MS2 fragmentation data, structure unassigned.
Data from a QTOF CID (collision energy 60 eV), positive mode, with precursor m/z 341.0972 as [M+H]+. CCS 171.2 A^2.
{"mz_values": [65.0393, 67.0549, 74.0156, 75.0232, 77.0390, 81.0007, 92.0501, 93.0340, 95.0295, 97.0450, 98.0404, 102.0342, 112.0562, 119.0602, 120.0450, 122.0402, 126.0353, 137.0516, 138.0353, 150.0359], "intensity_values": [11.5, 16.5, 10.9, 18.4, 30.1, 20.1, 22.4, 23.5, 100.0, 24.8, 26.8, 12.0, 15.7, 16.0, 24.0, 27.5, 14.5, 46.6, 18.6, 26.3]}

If [M+H]+ is correct, the neutral compound is 341.0972 - 1.0073 = 340.0899 Da.
Considering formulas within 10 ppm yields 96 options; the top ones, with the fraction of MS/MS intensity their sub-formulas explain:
C13H11F3N6O2 +1.1 ppm, 100%
C15H17FN2O4S +1.8 ppm, 100%
C16H13FN6S -2.1 ppm, 100%
Fragments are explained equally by C15H17FN2O4S and C13H11F3N6O2; identified formula C15H17FN2O4S (+1.8 ppm, RDBE 8).
Proposed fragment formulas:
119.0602 C7H7N2+, loss of C8H11FO4S
97.0450 C6H6F+, loss of C9H12N2O4S
95.0295 C6H4F+, loss of C9H14N2O4S
93.0340 C6H5O+, loss of C9H13FN2O3S
81.0007 CH5O2S+, loss of C14H13FN2O2
77.0390 C6H5+, loss of C9H13FN2O4S; phenyl
75.0232 C6H3+, loss of C9H15FN2O4S
74.0156 C6H2+, loss of C9H16FN2O4S
67.0549 C5H7+, loss of C10H11FN2O4S
Candidate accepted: CS(=O)(=O)CC1(Cc2nc(COc3ccccc3F)no2)CC1, C15H17FN2O4S.
